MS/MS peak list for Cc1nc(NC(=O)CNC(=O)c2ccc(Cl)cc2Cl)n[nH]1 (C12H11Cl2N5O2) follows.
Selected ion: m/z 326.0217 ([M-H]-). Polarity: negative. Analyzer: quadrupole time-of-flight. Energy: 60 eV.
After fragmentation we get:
(97.052 100);(98.049 2);(123.032 45);(130.032 5);(137.047 3)
Collision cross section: 175.1
